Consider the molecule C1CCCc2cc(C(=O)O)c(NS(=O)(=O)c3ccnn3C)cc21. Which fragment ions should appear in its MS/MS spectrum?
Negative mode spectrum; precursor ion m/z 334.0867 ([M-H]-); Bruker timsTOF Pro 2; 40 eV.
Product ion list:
{"mass": [81.0463, 145.0074, 145.0895, 210.1042, 211.1113, 226.1357, 262.0657, 290.0978, 334.0870],
 "int": [3, 2, 9, 18, 14, 20, 5, 100, 2],
 "assignment": ["C4H5N2-", "C4H5N2O2S-", "C10H11N-", "", "", "", "C12H12N3O2S-", "C14H16N3O2S-", "C15H16N3O4S-"]}
Ion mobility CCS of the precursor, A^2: 174.1
